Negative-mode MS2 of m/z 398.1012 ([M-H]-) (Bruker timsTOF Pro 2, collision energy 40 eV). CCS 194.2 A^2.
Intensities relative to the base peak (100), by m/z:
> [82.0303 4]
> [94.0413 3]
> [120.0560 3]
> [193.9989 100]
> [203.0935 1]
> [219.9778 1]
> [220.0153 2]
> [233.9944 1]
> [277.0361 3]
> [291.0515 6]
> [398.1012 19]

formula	C17H17ClF3N5O
groups	amide; tertiary amine; benzene ring; piperazine; trifluoromethyl; aryl chloride
smiles	O=C(CN1CCN(c2cnccn2)CC1)Nc1ccc(Cl)c(C(F)(F)F)c1
